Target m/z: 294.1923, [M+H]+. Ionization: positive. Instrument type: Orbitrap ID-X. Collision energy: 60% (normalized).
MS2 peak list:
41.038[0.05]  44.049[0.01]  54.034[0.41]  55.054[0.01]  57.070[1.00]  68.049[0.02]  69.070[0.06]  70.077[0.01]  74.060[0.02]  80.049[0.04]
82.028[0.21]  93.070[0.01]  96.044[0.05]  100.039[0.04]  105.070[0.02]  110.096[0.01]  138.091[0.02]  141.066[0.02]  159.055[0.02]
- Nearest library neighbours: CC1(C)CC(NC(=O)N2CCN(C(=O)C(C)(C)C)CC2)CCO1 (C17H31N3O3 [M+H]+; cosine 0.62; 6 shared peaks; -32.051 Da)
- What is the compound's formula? C14H23N5O2
- Groups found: methoxy; primary amine
- Structure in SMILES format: COCC(N)Cc1cn(Cc2coc(C(C)(C)C)n2)nn1
